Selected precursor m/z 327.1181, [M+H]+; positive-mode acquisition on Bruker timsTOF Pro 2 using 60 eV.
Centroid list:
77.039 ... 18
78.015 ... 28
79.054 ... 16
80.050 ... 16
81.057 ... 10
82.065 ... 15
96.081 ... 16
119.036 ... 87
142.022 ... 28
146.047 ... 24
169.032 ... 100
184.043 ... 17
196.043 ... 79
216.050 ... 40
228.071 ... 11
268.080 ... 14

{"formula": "C13H13F3N6O", "smiles": "N1CC2(CCN(c3nc(C(F)(F)F)nc4[nH]cnc34)C2)CC1=O", "name": "7-[2-(trifluoromethyl)-9H-purin-6-yl]-2,7-diazaspiro[4.4]nonan-3-one"}
